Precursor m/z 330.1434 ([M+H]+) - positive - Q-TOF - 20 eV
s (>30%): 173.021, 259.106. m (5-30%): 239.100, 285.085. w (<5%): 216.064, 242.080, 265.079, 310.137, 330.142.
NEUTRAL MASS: 329.1351
PRECURSOR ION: C15H19F3N3O2+
FRAGMENTS: 285.085 C13H12F3N2O2+, 259.106 C12H14F3N2O+, 173.021 C8H4F3O+
NEUTRAL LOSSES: C2H7N (dimethylamine or ethylamine) to 285.085
FORMULA: C15H18F3N3O2
RDBE: 7
GROUPS: amide, urea, benzene ring, piperazine, trifluoromethyl
SMILES: CCNC(=O)N1CCN(C(=O)c2ccccc2C(F)(F)F)CC1
NAME: N-ethyl-4-[2-(trifluoromethyl)benzoyl]piperazine-1-carboxamide
